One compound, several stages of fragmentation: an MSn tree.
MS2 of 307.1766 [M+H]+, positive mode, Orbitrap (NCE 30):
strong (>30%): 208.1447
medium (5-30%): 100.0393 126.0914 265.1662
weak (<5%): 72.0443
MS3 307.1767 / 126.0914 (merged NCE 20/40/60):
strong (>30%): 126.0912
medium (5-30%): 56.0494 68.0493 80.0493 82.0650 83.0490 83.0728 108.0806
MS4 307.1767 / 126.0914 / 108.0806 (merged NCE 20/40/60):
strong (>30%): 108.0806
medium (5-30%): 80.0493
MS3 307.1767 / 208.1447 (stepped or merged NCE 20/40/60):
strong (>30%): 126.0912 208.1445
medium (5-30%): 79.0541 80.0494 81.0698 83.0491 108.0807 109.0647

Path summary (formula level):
C15H23N4O3+, minus C8H11N3O2 gives C7H12NO+, minus H2O gives C7H10N+
C15H23N4O3+, minus C4H5NO2 gives C11H18N3O+
1. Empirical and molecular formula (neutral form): C15H22N4O3
2. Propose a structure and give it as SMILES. CC(=O)NCC(=O)N1CCCC(Cc2nc(C3CC3)no2)C1
